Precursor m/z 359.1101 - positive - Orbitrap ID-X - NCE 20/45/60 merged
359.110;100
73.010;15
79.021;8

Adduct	[M+Na]+
Formula	C17H20O7
